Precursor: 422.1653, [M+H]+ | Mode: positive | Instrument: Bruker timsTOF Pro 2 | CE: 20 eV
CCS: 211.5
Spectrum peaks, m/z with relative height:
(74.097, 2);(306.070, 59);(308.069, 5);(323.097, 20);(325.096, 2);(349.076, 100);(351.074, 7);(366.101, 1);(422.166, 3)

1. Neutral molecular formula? C22H23N5O2S
2. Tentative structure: CC(C)(C)NC(=O)NC(=O)CSc1nnc(-c2ccccc2)c(-c2ccccc2)n1
